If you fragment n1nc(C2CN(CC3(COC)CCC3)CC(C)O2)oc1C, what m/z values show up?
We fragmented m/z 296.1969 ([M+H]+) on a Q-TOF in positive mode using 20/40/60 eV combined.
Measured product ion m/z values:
296.1973=999 C15H26N3O3+;81.0699=335 C6H9+;184.1088=232 C8H14N3O2+;79.0543=161 C6H7+;100.0760=105 C5H10NO+;264.1711=91 C14H22N3O2+;77.0386=41 C6H5+;113.0963=36 C7H13O+;180.1387=29 C11H18NO+;85.0397=28 C3H5N2O+;72.0807=27 C4H10N+
